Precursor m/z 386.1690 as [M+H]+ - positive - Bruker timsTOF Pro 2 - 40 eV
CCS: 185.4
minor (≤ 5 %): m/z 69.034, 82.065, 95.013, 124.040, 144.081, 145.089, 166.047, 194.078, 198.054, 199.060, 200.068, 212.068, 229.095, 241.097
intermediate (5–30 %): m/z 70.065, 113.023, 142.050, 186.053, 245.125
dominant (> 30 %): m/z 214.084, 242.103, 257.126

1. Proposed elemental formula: C18H22F3N3O3
2. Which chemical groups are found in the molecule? carboxylic acid, amide, tertiary amine, aniline nitrogen, benzene ring, piperazine, trifluoromethyl
3. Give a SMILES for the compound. CN1CCN(c2ccc(C(F)(F)F)cc2CNC(=O)C2(C(=O)O)CC2)CC1
4. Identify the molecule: 1-({[2-(4-methylpiperazin-1-yl)-5-(trifluoromethyl)phenyl]methyl}carbamoyl)cyclopropane-1-carboxylic acid
